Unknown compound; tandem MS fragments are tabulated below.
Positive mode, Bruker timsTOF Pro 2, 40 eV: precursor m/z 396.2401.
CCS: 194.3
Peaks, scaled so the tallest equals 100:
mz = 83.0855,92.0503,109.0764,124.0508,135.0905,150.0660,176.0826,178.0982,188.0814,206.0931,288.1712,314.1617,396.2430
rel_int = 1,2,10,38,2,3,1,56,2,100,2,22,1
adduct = [M+H]+
formula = C22H29N5O2
smiles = n1c(OCC2CCCC2)cncc1N1CCC(C(=O)NCc2cccnc2)CC1
